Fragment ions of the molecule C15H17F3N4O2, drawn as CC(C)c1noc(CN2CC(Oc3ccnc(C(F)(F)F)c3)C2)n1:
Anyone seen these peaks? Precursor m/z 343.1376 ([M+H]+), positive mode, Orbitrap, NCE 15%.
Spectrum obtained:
mz <- c(180.1132, 231.0743, 111.0552, 110.0712, 97.0759, 343.1373, 56.0495)
RelativeIntensity <- c(100, 28, 10, 9, 9, 8, 2)
